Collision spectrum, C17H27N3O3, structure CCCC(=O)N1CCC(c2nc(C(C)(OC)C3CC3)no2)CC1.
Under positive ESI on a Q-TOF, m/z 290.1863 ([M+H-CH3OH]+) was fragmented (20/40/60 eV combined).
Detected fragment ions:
220.145 100 "C12H18N3O+" / 112.077 89 "C6H10NO+" / 290.187 84 "C16H24N3O2+" / 84.081 27 "C5H10N+" / 109.077 12 "C6H9N2+" / 94.066 12 "C6H8N+" / 83.050 4 "C5H7O+" / 208.117 3 / 92.050 3 "C6H6N+" / 82.066 3 "C5H8N+" / 111.093 2 "C6H11N2+"
Collision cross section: 176.2
